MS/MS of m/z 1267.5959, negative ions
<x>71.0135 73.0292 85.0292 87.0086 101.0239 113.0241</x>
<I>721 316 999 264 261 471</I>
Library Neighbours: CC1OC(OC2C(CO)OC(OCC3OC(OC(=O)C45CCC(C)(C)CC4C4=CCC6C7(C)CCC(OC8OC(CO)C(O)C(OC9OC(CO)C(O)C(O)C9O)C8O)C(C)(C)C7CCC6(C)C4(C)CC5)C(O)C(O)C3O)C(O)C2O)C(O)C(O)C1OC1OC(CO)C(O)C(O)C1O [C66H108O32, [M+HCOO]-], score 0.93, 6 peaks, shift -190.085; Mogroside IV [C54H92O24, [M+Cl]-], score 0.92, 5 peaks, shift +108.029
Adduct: [M+HCOO]-
Formula: C58H94O27
Precursor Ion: C59H95O29-
Class: Terpene glycosides
Groups: ester; alcohol; glycoside
Smiles: C1C=C2C3CC(C)(C)CCC3(C(=O)OC3OCC(O)C(O)C3OC3OC(C)C(OC4OCC(O)C(OC5OC(C)C(O)C(O)C5O)C4O)C(O)C3O)CCC2(C)C2(C)CC(O)C3C(C)(CO)C(OC4OC(CO)C(O)C(O)C4O)C(O)CC3(C)C12
Name: Mi-saponin A
Instrument: Orbitrap ID-X
Collision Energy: NCE 60%
